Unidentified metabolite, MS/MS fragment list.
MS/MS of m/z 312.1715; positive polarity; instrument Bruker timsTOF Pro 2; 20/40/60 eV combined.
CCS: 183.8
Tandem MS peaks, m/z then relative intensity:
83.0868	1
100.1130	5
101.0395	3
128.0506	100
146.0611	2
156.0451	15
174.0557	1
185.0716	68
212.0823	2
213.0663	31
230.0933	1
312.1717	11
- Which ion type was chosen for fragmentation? [M+H]+
- Interpret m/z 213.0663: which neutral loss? C6H13N
- Anyone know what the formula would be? C18H21N3O2
- Anyone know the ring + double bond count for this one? 10
- Any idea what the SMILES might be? C1CCCCC1NC(=O)CNC(=O)c1ccc2ccccc2n1
